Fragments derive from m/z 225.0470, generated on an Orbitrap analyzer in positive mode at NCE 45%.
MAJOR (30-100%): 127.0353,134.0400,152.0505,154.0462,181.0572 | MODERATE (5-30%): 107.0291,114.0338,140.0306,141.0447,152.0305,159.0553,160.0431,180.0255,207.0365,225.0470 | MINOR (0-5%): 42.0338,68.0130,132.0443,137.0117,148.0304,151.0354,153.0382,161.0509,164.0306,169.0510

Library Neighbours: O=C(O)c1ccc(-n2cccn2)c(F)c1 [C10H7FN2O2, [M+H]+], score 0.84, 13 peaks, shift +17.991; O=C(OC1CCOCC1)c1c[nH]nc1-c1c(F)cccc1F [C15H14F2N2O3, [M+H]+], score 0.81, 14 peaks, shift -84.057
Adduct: [M+H]+
Neutral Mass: 224.0397
Candidate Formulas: C10H6F2N2O2 (0.0 ppm), C15H9Cl (+2.0 ppm), C12H10ClFO (-3.1 ppm); 8 CHNOPSFCl formulas within 5 ppm
Formula: C10H6F2N2O2
Precursor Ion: C10H7F2N2O2+
Fragments: 207.0365 C10H5F2N2O+, 181.0572 C9H7F2N2+, 164.0306 C9H4F2N+, 161.0509 C9H6FN2+, 160.0431 C9H5FN2+, 159.0553 C9H7N2O+, 141.0447 C9H5N2+
Groups: carboxylic acid; benzene ring; pyrazole; aryl fluoride
Smiles: O=C(O)c1cn[nH]c1-c1c(F)cccc1F
Name: 3-(2,6-difluorophenyl)-1H-pyrazole-4-carboxylic acid
